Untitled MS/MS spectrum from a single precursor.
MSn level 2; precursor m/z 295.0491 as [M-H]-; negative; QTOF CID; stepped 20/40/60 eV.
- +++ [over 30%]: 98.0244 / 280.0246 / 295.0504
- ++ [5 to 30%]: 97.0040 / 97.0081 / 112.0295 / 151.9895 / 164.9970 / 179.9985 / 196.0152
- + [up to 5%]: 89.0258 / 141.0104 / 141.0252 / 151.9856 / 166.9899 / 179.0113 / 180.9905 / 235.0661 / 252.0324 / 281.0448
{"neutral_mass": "296.0564", "precursor_ion": "C13H12ClN2O4-", "fragments": "280.0246 C12H9ClN2O4-, 196.0152 C9H7ClNO2-, 112.0295 C4H4N2O2-, 98.0244 C4H4NO2-, 97.0040 C3HN2O2-", "neutral_losses": "CH3 (a methyl radical) to 280.0246", "formula": "C13H13ClN2O4", "name": "N-[(4-chloro-2-methoxyphenyl)methyl]-2-methyl-3-oxo-2,3-dihydro-1,2-oxazole-5-carboxamide", "smiles": "COc1cc(Cl)ccc1CNC(=O)c1cc(=O)n(C)o1"}
